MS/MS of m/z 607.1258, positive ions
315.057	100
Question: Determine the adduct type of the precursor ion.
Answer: [2M+Na]+
Question: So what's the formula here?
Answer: C14H13FN2O2S
Question: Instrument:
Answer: Bruker timsTOF Pro 2
Question: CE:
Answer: 20 eV
